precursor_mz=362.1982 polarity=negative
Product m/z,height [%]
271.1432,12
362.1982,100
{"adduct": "[M-H]-", "formula": "C21H25N5O", "fragments": "271.1432 C14H17N5O-", "groups": "amide; benzene ring; pyrazole", "smiles": "Cn1cc(C(=O)Nc2cnn(Cc3ccccc3)c2)c(C2CCCCC2)n1", "name": "N-(1-benzyl-1H-pyrazol-4-yl)-3-cyclohexyl-1-methyl-1H-pyrazole-4-carboxamide", "instrument": "Orbitrap ID-X", "collision_energy": "NCE 20"}
